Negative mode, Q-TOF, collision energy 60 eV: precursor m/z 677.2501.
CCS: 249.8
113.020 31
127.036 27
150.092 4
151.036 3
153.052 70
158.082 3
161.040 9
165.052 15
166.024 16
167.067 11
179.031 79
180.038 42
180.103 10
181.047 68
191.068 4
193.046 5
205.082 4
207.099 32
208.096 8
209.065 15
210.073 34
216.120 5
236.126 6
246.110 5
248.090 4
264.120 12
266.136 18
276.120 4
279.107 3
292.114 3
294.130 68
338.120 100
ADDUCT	[2M-H]-
FORMULA	C17H19F2NO4
FRAGMENTS	266.136 C15H18F2NO-; 264.120 C15H16F2NO-; 246.110 C15H14F2N-; 236.126 C14H16F2N-; 180.103 C10H14NO2-; 166.024 C9H4F2O-; 165.052 C10H7F2-; 161.040 C10H6FO-
SMILES	O=C(O)CN(C(=O)C1CC1c1ccc(F)c(F)c1)C1CCOCC1
